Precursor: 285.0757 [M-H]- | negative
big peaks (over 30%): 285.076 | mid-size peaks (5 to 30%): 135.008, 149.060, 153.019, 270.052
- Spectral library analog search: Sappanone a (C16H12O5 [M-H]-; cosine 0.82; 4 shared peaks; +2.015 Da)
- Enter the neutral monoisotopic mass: 286.0841
- Give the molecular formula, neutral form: C16H14O5
- Assigned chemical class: Linear 1,3-diarylpropanoids
- Identify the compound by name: Homobutein
- Proposed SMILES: COc1cc(C=CC(=O)c2ccc(O)cc2O)ccc1O
- MS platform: Orbitrap ID-X
- Energy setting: NCE 20%
